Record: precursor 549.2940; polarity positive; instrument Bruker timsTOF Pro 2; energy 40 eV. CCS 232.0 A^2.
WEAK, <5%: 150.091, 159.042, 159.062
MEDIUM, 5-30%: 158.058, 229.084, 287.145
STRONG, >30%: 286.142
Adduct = [2M+Na]+
Formula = C15H21NO3
Precursor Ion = C30H42N2NaO6+
Fragments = 286.142 C15H21NNaO3+; 159.042 C8H8NaO2+; 158.058 C8H9NNaO+
Rdbe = 6
Smiles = C(=O)(NC(C)(C)C(C)(C)C(=O)O)c1cccc(C)c1
Name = 2,2,3-trimethyl-3-[(3-methylphenyl)formamido]butanoic acid
